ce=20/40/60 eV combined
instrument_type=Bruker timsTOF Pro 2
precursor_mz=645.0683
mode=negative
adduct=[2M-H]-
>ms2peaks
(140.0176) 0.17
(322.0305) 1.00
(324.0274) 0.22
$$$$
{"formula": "C15H14ClNO3S", "smiles": "Cc1cscc1C(=O)NC(CC(=O)O)c1cccc(Cl)c1", "name": "3-(3-chlorophenyl)-3-[(4-methylthiophen-3-yl)formamido]propanoic acid"}
